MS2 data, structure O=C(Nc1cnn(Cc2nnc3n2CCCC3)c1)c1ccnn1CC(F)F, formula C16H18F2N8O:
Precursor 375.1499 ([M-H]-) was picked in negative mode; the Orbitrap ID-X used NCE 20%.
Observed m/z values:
335.1378 999 C16H15N8O-
134.0355 433 C6H4N3O-
355.1440 267 C16H16FN8O-
212.0572 182 C10H6N5O-
200.0575 89 C9H6N5O-
375.1510 54 C16H17F2N8O-
308.1266 45 C15H14N7O-
199.0501 43
